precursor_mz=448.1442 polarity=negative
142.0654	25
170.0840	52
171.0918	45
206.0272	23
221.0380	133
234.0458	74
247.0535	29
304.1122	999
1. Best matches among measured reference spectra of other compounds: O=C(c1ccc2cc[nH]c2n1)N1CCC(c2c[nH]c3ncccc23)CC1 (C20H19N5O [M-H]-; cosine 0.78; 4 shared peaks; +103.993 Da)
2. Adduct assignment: [M-H]-
3. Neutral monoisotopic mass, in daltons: 449.1522
4. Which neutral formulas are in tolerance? C21H25FN3O5P (-0.2 ppm), C17H30F3NO5S2 (-0.6 ppm), C23H23N5O3S (-1.5 ppm); 109 CHNOPSFCl formulas within 5 ppm
5. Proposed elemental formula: C23H23N5O3S
6. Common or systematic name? N-(3-CYANOPHENYL)-4-(4-METHYL-1,1-DIOXIDO-5-PHENYL-3-ISOTHIAZOLYL)-1,4-DIAZEPANE-1-CARBOXAMIDE
7. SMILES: CC1=C(c2ccccc2)S(=O)(=O)N=C1N1CCCN(C(=O)Nc2cccc(C#N)c2)CC1
8. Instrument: Orbitrap ID-X
9. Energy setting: NCE 20/30/60 merged
